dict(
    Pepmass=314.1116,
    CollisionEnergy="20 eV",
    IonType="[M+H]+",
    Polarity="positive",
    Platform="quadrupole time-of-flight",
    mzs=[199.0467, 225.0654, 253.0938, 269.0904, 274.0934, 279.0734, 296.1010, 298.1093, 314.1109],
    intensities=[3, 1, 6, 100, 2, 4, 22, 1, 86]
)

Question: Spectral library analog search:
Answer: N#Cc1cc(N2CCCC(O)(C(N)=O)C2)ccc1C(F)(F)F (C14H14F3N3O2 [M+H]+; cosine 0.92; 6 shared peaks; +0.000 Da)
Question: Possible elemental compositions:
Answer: C10H24N3O2PS2 (-1.4 ppm), C14H14F3N3O2 (+1.6 ppm), C9H17F2N5O3S (+7.4 ppm), C11H18F3N3O2S (-9.1 ppm); 46 CHNOPSFCl formulas within 10 ppm
Question: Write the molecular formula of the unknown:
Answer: C14H14F3N3O2
Question: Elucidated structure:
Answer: N#Cc1ccc(C(F)(F)F)c(N2CCCC(O)(C(N)=O)C2)c1
